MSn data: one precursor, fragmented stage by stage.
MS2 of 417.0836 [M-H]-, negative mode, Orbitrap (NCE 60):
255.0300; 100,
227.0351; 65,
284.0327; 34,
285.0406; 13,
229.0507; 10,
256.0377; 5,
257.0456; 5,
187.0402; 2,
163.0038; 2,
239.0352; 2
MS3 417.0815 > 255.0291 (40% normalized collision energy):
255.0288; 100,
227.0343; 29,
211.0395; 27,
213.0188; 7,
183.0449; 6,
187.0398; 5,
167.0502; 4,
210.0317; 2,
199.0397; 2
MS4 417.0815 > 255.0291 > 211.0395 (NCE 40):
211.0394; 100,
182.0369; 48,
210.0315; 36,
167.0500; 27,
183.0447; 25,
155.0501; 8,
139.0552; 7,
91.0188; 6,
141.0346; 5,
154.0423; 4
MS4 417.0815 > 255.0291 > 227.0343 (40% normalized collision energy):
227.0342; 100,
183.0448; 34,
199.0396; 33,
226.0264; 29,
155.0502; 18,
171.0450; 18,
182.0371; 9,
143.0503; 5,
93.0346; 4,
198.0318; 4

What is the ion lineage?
C20H17O10- -(C6H10O5)-> C14H7O5- -(CO2)-> C13H7O3-
C20H17O10- -(C6H10O5)-> C14H7O5- -(CO)-> C13H7O4-
FORMULA	C20H18O10
NP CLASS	Shikimates and Phenylpropanoids; Flavonoids; Flavonols
SMILES	Oc1cc(O)c2c(=O)c(OC3OC(CO)C(O)C3O)c(-c3ccc(O)cc3)oc2c1
NAME	Juglanin
REPORTED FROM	Rosa gallica, Polygonum aviculare and 25 more
